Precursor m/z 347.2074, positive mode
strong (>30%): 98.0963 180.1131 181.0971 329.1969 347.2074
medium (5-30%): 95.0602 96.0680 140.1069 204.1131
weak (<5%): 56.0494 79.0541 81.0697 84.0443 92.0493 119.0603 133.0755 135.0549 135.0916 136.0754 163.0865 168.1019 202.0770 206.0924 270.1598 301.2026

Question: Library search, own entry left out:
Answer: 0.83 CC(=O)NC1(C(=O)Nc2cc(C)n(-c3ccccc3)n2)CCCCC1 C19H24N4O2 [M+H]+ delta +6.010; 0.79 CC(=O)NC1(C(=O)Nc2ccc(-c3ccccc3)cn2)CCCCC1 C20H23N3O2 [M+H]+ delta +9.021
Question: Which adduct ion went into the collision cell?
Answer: [M+H]+
Question: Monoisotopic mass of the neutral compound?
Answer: 346.2005
Question: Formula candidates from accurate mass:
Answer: C15H30ClF3N2O (+0.7 ppm), C18H26N4O3 (-1.1 ppm), C9H28FN8O3P (-1.4 ppm), C13H29F3N4OS (-3.7 ppm), C15H27FN4O4 (-4.4 ppm); 16 CHNOPSFCl formulas within 5 ppm
Question: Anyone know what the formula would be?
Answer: C18H26N4O3
Question: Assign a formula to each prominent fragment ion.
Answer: 329.1969 C18H25N4O2+; 181.0971 C9H13N2O2+; 180.1131 C9H14N3O+; 140.1069 C8H14NO+; 98.0963 C6H12N+
Question: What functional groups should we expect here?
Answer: amide, pyridine, morpholine
Question: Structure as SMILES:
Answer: c1nc(NC(=O)C2(NC(C)=O)CCCCC2)ccc1N1CCOCC1
Question: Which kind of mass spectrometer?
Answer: Orbitrap ID-X
Question: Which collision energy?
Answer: stepped or merged NCE 20/30/60
